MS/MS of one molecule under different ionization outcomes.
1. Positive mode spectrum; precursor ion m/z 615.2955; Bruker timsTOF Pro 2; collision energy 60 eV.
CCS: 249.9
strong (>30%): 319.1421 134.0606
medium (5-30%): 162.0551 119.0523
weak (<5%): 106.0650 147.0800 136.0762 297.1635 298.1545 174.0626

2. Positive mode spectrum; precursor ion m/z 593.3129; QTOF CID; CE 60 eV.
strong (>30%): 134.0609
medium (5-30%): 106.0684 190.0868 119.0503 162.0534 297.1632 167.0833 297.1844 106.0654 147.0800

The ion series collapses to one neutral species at 296.1531 from 615.2955 as [2M+Na]+; 296.1528 from 593.3129 as [2M+H]+.
formula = C18H20N2O2
fragments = from the [2M+H]+ precursor, 190.0868 C11H12NO2+; 162.0534 C9H8NO2+; 134.0609 C8H8NO+; 119.0503 C8H7O+; 106.0654 C7H8N+
smiles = c1cc(C(=O)N2CCC(Oc3ccccc3)C2)c(C2CC2)[nH]1
name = 2-cyclopropyl-3-(3-phenoxypyrrolidine-1-carbonyl)-1H-pyrrole
